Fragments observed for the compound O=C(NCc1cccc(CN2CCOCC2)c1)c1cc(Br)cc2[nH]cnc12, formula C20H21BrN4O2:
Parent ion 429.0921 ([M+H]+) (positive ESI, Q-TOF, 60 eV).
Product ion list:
(77.039,0.12) [C6H5+];
(105.070,0.41) [C8H9+];
(120.082,0.18) [C8H10N+];
(121.064,0.13);
(194.956,0.26) [C7H4BrN2+];
(222.950,1.00) [C8H4BrN2O+]
Collision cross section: 189.0
